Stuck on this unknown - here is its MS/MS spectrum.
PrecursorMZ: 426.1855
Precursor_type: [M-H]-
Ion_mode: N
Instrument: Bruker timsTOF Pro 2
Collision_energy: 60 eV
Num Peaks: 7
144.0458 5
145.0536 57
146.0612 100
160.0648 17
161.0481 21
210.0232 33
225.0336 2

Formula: C23H29N3O3S
Smiles: CC1CCN(C(CNS(=O)(=O)c2ccc3c(c2)CCC(=O)N3)c2ccccc2)CC1
Name: N-[2-(4-methylpiperidin-1-yl)-2-phenylethyl]-2-oxo-1,2,3,4-tetrahydroquinoline-6-sulfonamide
